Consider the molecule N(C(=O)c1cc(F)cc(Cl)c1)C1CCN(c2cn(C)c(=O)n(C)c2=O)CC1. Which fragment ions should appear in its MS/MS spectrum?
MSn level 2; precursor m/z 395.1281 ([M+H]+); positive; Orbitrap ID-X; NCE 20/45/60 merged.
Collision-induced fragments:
83.0599|0.05 (C4H7N2+) / 156.9848|0.09 (C7H3ClFO+) / 168.0766|1.00 (C7H10N3O2+) / 222.1233|0.11 (C11H16N3O2+) / 395.1270|0.68 (C18H21ClFN4O3+)
